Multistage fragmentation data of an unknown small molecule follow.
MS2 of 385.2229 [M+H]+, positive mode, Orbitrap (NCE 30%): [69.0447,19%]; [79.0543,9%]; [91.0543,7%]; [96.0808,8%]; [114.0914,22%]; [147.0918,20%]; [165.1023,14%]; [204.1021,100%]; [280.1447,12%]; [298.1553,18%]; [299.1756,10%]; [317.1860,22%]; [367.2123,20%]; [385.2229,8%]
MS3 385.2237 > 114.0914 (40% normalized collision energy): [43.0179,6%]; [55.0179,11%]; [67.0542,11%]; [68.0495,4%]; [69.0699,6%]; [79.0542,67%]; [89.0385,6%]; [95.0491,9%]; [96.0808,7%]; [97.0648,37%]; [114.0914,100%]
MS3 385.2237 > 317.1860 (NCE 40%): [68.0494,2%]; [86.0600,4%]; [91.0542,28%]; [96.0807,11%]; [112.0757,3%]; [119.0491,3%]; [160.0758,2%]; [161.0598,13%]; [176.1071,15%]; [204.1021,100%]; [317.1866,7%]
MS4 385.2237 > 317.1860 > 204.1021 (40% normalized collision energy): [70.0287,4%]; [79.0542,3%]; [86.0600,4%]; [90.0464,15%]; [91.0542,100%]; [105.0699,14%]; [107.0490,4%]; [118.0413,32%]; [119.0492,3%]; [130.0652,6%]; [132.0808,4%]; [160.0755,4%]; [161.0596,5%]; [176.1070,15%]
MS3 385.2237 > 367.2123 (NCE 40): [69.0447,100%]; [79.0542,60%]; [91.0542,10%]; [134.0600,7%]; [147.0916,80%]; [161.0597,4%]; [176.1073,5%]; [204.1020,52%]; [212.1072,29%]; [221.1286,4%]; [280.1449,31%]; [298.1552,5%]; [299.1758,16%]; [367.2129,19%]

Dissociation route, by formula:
C21H29N4O3+ -(C15H17N3O2)-> C6H12NO+
C21H29N4O3+ -(C3H4N2)-> C18H25N2O3+ -(C6H11NO)-> C12H14NO2+
C21H29N4O3+ -(H2O)-> C21H27N4O2+
formula: C21H28N4O3
smiles: O=C(c1ccc(CNC2CC(Cn3cccn3)CC2O)cc1)N1CCOCC1
